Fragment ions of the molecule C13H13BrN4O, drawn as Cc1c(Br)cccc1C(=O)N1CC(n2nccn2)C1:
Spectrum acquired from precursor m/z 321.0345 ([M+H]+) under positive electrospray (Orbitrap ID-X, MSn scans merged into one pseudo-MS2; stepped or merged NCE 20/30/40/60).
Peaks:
Major (30-100%) at m/z 89.0384 / 90.0462 / 168.9646 / 196.9596.
Moderate (5-30%) at m/z 63.0228 / 108.0568 / 321.0344.
Minor (0-5%) at m/z 64.0307 / 184.9597 / 186.9753.
